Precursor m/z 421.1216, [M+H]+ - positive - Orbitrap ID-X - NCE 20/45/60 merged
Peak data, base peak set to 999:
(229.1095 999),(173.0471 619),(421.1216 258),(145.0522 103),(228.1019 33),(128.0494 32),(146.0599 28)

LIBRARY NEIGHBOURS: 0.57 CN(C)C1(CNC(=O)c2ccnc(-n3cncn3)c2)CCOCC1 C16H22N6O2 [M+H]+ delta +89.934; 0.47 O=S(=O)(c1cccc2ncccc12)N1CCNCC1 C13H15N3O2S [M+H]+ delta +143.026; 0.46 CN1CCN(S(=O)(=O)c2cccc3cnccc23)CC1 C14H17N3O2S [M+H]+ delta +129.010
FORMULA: C23H20N2O4S
PRECURSOR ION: C23H21N2O4S+
FRAGMENTS: 229.1095 C14H15NO2+, 228.1019 C14H14NO2+, 173.0471 C10H7NO2+, 145.0522 C9H7NO+, 128.0494 C9H6N+
GROUPS: ketone; aniline nitrogen; sulfonamide; benzene ring; pyridine; furan
SMILES: CC1(C)CC(=O)c2c(oc3ccc(NS(=O)(=O)c4cccc5cccnc45)cc23)C1
NAME: N-(7,7-dimethyl-9-oxo-6,7,8,9-tetrahydrodibenzo[b,d]furan-2-yl)-8-quinolinesulfonamide
